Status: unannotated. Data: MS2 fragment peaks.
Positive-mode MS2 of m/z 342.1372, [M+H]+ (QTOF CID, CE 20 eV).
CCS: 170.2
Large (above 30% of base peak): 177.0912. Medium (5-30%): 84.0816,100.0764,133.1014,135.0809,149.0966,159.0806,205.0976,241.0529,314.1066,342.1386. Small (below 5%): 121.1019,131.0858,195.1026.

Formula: C16H23NO5S
Smiles: O=S(=O)(c1c(C)cc(C)c(CC(=O)O)c1C)N(C)C1CCOC1
